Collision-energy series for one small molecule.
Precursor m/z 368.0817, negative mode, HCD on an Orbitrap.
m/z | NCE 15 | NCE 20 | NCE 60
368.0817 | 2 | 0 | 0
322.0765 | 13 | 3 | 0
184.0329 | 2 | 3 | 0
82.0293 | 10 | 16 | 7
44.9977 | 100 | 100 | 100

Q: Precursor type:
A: [M+HCOO]-
Q: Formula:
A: C15H15ClFN3O2
Q: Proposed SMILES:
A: Cc1cc(CNC(=O)NC2CC2c2ccc(Cl)c(F)c2)no1
